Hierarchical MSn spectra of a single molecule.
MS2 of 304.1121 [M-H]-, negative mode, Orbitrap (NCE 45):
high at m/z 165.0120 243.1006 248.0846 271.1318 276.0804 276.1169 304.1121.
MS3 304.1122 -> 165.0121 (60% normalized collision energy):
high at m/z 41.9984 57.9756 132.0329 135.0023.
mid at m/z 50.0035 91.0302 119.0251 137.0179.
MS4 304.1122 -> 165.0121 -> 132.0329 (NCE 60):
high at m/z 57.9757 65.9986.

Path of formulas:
C15H18N3O2S- -(C8H13NO)-> C7H5N2OS- -(HS)-> C7H4N2O-
{"formula": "C15H19N3O2S", "smiles": "CCC1(CNC(=O)c2cnc3c(c2)NC(=O)CS3)CCC1"}
